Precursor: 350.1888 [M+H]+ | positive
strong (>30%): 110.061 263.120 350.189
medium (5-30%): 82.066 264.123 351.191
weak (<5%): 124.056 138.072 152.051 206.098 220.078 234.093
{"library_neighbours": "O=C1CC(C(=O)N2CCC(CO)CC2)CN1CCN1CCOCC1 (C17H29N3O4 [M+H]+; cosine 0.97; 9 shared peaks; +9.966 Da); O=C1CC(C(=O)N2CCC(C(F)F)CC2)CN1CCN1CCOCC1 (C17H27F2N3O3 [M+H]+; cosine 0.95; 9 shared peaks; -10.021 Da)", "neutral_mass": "349.1802", "candidate_formulas": "C11H24FN9OS (+1.9 ppm), C18H24FN3O3 (+3.9 ppm), C11H21F2N9O2 (+8.3 ppm), C16H24ClN7 (+9.6 ppm); 40 CHNOPSFCl formulas within 10 ppm", "formula": "C18H24FN3O3", "fragments": "263.120 C14H16FN2O2+, 234.093 C13H13FNO2+, 152.051 C8H7FNO+, 124.056 C7H7FN+, 82.066 C5H8N+", "groups": "amide, lactam, tertiary amine, benzene ring, morpholine, aryl fluoride", "smiles": "CN(C(=O)C1CC(=O)N(CCN2CCOCC2)C1)c1ccc(F)cc1", "instrument": "Bruker timsTOF Pro 2", "collision_energy": "stepped 20/40/60 eV"}
